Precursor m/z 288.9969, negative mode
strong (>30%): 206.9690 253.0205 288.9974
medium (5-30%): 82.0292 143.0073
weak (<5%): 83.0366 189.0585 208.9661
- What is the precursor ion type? [M-H]-
- Formulas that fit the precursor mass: C9H14Cl2FO3P (0.0 ppm), C9H8ClFN4O2S (+0.4 ppm), C14H7FO4S (-2.5 ppm), C12H7ClN4OS (+4.4 ppm), C10H11O6PS (+9.6 ppm); 63 CHNOPSFCl formulas within 10 ppm
- State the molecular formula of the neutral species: C9H8ClFN4O2S
- Can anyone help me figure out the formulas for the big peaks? 253.0205 C9H6FN4O2S-; 206.9690 C7H5ClFO2S-; 143.0073 C7H5ClF-; 83.0366 C2H3N4-
- Losses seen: ClH (hydrogen chloride) to 253.0205
- Functional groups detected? sulfonamide; benzene ring; aryl fluoride; aryl chloride
- Give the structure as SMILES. N(c1nnc[nH]1)S(=O)(=O)c1cc(C)c(F)cc1Cl
- Which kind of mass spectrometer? Bruker timsTOF Pro 2
- CE: stepped 20/40/60 eV
- Collision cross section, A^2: 154.1
